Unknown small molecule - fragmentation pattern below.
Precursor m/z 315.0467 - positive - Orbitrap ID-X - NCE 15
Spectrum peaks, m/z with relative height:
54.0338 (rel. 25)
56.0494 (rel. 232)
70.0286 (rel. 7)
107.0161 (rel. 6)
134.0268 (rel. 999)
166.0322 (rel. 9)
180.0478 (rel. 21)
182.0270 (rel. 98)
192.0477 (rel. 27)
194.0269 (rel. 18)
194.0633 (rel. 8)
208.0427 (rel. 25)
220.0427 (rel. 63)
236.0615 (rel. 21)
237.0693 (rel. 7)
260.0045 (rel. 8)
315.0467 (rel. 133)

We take [M+H]+, so the intact neutral weighs 315.0467 - 1.0073 = 314.0394 Da.
Got 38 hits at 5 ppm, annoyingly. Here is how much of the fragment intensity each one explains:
C12H14N2O4S2 -0.2 ppm, 100%
C10H8F2N6O2S -1.0 ppm, 99%
C11H12FN4O2PS -2.7 ppm, 100%
Tied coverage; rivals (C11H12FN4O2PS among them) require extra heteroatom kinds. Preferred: C12H14N2O4S2, -0.2 ppm, RDBE 7.
Fragment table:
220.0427 C11H10NO2S+, loss of CH5NO2S
182.0270 C8H8NO2S+, loss of C4H7NO2S
134.0268 C4H8NO2S+, loss of C8H7NO2S
56.0494 C3H6N+, loss of C9H9NO4S2
Structure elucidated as COc1cccc2sc(OC3CN(S(C)(=O)=O)C3)nc12; its formula is C12H14N2O4S2.
